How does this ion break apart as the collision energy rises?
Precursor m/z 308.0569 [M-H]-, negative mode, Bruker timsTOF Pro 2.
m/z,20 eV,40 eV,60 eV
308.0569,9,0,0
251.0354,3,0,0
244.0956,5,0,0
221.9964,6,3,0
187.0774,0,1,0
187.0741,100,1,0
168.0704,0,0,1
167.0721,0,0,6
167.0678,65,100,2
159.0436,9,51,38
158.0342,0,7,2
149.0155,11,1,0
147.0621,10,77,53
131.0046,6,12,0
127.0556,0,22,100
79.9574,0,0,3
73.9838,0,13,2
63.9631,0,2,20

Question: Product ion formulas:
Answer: 159.0436 C8H6F3-, 149.0155 C4H7NO3S-, 131.0046 C4H5NO2S-, 73.9838 C2H2OS-, 63.9631 O2S-
Question: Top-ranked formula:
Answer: C12H14F3NO3S
Question: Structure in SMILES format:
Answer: C(=O)(NC)C(C)S(=O)(=O)Cc1cccc(C(F)(F)F)c1
Question: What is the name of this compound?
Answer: N-methyl-2-{[3-(trifluoromethyl)phenyl]methanesulfonyl}propanamide
